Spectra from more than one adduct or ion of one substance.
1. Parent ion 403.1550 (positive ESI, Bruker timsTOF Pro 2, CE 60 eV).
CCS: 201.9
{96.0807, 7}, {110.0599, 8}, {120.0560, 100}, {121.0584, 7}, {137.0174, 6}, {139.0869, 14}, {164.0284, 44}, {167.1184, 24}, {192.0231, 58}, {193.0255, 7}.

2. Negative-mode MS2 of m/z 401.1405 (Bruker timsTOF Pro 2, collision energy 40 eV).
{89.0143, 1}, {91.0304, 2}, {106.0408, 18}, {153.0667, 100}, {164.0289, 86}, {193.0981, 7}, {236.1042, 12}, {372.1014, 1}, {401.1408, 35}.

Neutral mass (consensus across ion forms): 402.1477 from 403.1550 as [M+H]+; 402.1478 from 401.1405 as [M-H]-
Which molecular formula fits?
C18H22N6O3S
Note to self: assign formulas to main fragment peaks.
from the [M+H]+ precursor, 192.0231 C8H6N3OS+, 167.1184 C9H15N2O+, 164.0284 C7H6N3S+, 139.0869 C7H11N2O+, 120.0560 C6H6N3+
Any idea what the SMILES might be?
c1(-c2cnn(C)c2)nc(C(=O)NCCCN2C(=O)NC3(CCCC3)C2=O)cs1
